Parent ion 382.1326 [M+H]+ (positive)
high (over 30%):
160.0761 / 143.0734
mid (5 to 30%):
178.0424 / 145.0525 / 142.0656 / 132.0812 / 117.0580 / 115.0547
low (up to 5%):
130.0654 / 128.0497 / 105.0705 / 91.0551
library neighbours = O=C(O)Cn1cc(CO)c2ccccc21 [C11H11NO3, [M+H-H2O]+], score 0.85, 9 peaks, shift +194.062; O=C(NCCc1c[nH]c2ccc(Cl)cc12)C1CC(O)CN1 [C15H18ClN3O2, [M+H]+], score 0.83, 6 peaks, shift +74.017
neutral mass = 381.1244
formula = C21H20ClN3O2
fragments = 160.0761 C10H10NO+; 143.0734 C10H9N+; 132.0812 C9H10N+
diagnostic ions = 130.0654 = indolylmethyl (quinolinium); 91.0551 = benzyl/tropylium
smiles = CN1C(=O)CC(C(=O)NCCc2c[nH]c3cc(Cl)ccc23)c2ccccc21
instrument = Bruker timsTOF Pro 2
collision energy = 60 eV
ccs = 182.2
